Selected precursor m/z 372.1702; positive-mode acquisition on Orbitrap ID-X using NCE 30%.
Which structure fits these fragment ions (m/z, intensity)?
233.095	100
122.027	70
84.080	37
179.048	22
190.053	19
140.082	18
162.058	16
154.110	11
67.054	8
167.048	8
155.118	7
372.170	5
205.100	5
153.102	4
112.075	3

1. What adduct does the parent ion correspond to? [M+H]+
2. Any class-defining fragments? 84.080 = tetrahydropyridinium (piperidine type)
3. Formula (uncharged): C15H25N5O4S
4. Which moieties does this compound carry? amide, aniline nitrogen, sulfonamide, piperidine
5. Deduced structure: CN(C)c1nccnc1OC1CCCN(C(=O)CN(C)S(C)(=O)=O)C1
